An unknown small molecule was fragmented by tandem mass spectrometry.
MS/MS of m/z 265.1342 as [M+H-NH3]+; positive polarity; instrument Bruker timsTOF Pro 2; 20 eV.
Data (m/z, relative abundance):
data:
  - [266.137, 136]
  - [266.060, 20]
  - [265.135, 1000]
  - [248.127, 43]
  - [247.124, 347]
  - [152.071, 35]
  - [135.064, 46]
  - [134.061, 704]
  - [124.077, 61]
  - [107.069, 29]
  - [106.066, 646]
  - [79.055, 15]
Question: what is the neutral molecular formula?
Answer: C17H19N3O
Question: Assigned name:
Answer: N-[(1R,2R)-1-amino-2,3-dihydro-1H-inden-2-yl]-3,5-dimethylpyridine-2-carboxamide
Question: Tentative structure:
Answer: Cc1cnc(C(=O)NC2Cc3ccccc3C2N)c(C)c1
